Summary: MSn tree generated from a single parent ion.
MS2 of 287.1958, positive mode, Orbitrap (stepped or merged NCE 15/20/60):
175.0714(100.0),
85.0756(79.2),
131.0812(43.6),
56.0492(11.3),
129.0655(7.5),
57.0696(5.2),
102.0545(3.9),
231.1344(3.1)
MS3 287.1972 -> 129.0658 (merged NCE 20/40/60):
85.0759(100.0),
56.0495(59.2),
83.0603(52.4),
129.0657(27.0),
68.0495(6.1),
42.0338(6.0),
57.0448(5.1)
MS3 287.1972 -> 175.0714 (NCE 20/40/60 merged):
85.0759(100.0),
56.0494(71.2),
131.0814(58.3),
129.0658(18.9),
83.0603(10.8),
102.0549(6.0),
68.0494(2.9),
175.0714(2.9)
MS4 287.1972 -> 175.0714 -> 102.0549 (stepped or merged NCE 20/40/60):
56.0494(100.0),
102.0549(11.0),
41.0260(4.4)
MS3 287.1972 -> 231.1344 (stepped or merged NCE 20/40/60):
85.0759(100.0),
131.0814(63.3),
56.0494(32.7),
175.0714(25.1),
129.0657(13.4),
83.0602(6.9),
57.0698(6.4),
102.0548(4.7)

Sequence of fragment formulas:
C14H27N2O4+ -(C9H18O2)-> C5H9N2O2+
C14H27N2O4+ -(C8H16)-> C6H11N2O4+ -(C2H3NO2)-> C4H8NO2+
C14H27N2O4+ -(C4H8)-> C10H19N2O4+
1. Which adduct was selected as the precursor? [M+H]+
2. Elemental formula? C14H26N2O4
3. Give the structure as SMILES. CC(C)(C)OC(=O)C1CN(C(=O)OC(C)(C)C)CCN1
